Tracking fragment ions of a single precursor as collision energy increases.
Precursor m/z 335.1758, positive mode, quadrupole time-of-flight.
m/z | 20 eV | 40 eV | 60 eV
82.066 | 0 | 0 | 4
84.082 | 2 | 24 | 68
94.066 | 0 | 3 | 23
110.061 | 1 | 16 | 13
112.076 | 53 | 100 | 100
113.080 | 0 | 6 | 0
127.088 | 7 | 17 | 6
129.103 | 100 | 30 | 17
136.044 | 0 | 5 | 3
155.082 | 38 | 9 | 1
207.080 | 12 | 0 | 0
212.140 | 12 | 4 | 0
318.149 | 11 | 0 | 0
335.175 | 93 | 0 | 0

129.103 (C6H13N2O+) rules the low-energy spectrum, and 112.076 (C6H10NO+) rules the high-energy one.
Fragmented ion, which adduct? [M+H]+
Which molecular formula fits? C13H26N4O4S
Best-matching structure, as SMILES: CCN(CCCNC(=O)N1CCC(C(N)=O)CC1)S(C)(=O)=O
Identity: N1-[3-(N-ethylmethanesulfonamido)propyl]piperidine-1,4-dicarboxamide
